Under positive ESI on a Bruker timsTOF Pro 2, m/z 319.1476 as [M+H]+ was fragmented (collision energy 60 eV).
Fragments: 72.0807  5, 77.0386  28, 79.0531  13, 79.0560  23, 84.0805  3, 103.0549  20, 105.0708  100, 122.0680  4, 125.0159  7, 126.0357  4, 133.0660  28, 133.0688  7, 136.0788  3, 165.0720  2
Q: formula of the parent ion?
C17H23N2O2S+
Which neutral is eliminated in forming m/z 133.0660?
C8H14N2OS
Which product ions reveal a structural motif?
77.0386 = phenyl
Provide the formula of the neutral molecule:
C17H22N2O2S
Can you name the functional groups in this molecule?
amide, thioether, benzene ring, pyrrolidine
Substance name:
3-(3,4-dimethylbenzoyl)-4-(pyrrolidine-1-carbonyl)-1,3-thiazolidine
Top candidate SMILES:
C1CCN(C(=O)C2CSCN2C(=O)c2ccc(C)c(C)c2)C1
